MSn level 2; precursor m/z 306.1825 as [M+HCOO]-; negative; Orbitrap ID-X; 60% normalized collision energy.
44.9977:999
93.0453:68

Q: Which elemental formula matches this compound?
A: C15H23N3O
Q: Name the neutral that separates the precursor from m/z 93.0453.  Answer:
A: C11H19NO3
Q: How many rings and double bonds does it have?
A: 6
Q: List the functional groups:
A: amide, pyrimidine
Q: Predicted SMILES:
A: CCC(NC(=O)Cc1cncnc1)C1CCCCC1
